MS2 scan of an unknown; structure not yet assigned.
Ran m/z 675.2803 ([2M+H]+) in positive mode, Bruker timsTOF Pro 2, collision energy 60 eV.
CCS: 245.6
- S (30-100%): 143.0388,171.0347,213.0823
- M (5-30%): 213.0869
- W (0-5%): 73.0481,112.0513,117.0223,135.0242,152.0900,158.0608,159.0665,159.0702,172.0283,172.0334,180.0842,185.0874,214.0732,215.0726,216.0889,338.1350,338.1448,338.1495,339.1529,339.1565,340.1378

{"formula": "C15H20FN5OS", "smiles": "c1(SC(C)C(=O)Nc2ccc(C)c(F)c2)nnc(N)n1C(C)C", "name": "2-{[5-amino-4-(propan-2-yl)-4H-1,2,4-triazol-3-yl]sulfanyl}-N-(3-fluoro-4-methylphenyl)propanamide"}
